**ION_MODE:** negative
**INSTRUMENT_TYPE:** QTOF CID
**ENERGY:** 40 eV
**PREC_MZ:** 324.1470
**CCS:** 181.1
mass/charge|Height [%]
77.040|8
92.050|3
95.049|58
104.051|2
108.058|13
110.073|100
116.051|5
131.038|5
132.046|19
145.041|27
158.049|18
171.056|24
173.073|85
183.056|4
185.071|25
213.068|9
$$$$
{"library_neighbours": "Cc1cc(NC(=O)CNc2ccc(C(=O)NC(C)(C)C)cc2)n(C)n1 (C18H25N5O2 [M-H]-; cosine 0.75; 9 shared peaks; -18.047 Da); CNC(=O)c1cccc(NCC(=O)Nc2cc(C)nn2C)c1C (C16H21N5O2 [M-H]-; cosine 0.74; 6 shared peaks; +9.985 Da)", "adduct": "[M-H]-", "neutral_mass": "325.1539", "formula": "C17H19N5O2", "precursor_ion": "C17H18N5O2-", "groups": "amide, aniline nitrogen, benzene ring, pyrazole, alkyne", "smiles": "C#CCNC(=O)c1ccccc1NCC(=O)Nc1cc(C)nn1C"}
